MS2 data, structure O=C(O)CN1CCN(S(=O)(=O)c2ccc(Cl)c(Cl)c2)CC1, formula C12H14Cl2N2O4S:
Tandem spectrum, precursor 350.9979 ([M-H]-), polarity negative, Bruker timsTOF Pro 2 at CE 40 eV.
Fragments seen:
130.0512   0.854; 144.9606   0.183; 159.9730   0.061; 208.9231   1.000; 223.9336   0.089; 243.0472   0.055; 307.0089   0.510
Collision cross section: 182.7
